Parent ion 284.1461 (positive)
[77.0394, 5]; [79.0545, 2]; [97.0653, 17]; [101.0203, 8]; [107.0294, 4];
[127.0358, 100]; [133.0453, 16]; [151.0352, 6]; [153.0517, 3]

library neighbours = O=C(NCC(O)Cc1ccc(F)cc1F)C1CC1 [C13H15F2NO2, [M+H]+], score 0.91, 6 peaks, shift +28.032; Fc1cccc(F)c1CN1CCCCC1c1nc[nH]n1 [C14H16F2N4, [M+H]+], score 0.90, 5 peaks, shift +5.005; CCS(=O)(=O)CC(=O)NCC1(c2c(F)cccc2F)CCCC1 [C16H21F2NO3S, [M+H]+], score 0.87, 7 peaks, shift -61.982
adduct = [M+H]+
neutral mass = 283.1384
candidate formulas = C10H25N3O2S2 (0.0 ppm), C8H19F2N7S (-0.9 ppm), C15H19F2NO2 (+1.5 ppm), C10H17N7O3 (-1.6 ppm), C18H21NS (-2.3 ppm); 17 CHNOPSFCl formulas within 10 ppm
formula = C15H19F2NO2
smiles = c1(CC(O)CNC(=O)C2CC2(C)C)ccc(F)cc1F
instrument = Bruker timsTOF Pro 2
collision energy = 60 eV
ccs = 163.3
